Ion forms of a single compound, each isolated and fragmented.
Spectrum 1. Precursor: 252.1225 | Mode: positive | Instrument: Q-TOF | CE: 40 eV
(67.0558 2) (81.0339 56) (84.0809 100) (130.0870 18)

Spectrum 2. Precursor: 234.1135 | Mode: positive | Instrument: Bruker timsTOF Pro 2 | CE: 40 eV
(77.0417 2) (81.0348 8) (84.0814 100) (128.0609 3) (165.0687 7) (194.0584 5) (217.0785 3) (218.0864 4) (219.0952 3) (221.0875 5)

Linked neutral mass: 251.1152 from 252.1225 as [M+H]+, 251.1168 from 234.1135 as [M+H-H2O]+
Question: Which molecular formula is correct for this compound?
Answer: C13H17NO4
Question: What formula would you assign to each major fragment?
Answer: from the [M+H-H2O]+ precursor, 84.0814 C5H10N+, 81.0348 C5H5O+
Question: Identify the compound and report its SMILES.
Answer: O=C(O)C1CCCCN1C(=O)CCc1ccco1
